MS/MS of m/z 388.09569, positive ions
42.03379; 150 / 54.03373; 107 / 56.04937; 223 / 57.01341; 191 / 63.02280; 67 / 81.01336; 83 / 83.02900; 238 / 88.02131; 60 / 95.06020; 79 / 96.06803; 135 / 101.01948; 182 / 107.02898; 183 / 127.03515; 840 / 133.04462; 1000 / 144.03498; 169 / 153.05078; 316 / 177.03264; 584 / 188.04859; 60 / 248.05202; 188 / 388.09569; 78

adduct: [M+H]+
formula: C16H19F2N3O2S2
smiles: N1(S(=O)(=O)c2cn(C)c(C)n2)CCSC(c2cc(F)ccc2F)CC1
instrument: Orbitrap ID-X, MSn scans merged into one pseudo-MS2
collision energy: stepped or merged NCE 20/30/40/60
